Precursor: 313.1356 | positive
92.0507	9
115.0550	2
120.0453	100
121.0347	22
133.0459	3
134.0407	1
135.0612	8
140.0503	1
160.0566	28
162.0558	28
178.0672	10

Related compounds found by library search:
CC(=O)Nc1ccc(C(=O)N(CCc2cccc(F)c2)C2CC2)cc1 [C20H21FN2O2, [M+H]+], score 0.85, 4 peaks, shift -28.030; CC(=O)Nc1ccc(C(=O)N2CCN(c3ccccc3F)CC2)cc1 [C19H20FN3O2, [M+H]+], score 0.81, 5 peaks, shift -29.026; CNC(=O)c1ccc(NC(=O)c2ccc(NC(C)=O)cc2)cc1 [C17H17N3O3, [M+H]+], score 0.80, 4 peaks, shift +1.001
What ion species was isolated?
[M+H]+
Which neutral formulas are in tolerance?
C13H20F4N2S (0.0 ppm), C18H17FN2O2 (+2.9 ppm), C14H26Cl2O3 (+7.8 ppm), C13H26ClO4P (+8.3 ppm); 41 CHNOPSFCl formulas within 10 ppm
Which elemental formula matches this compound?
C18H17FN2O2
2D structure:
CC(=O)Nc1ccc(C(=O)N2CCc3cccc(F)c3C2)cc1
Compound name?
N-[4-(8-fluoro-1,2,3,4-tetrahydroisoquinoline-2-carbonyl)phenyl]acetamide
Instrument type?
Bruker timsTOF Pro 2
Which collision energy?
40 eV
